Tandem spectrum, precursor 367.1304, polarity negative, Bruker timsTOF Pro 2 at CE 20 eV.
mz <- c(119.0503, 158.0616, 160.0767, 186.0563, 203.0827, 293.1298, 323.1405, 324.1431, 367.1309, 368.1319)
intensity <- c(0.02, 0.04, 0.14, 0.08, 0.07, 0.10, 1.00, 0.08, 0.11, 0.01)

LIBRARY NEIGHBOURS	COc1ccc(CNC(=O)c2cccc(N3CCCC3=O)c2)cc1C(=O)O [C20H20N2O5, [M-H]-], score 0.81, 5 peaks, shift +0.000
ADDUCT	[M-H]-
FORMULA	C20H20N2O5
PRECURSOR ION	C20H19N2O5-
SMILES	COc1ccc(CNC(=O)C2CC(=O)N(C)c3ccccc32)cc1C(=O)O
